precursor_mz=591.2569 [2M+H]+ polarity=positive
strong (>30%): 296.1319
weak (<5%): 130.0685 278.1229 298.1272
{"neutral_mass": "295.1242", "formula": "C15H21NO3S", "precursor_ion": "C30H43N2O6S2+", "groups": "amide; benzene ring", "smiles": "CCOc1cccc(C(=O)N2CCC(C)S(=O)CC2)c1", "instrument": "Bruker timsTOF Pro 2", "collision_energy": "20 eV", "ccs": "230.9"}
